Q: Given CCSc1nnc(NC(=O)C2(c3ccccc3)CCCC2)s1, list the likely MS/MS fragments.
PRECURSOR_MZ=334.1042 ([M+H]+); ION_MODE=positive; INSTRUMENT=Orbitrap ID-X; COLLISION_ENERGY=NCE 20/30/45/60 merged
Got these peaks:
idx	m/z	I
1	67.0539	16
2	91.0539	100
3	133.9839	13
4	145.1010	87
5	162.0153	19
6	334.1039	93
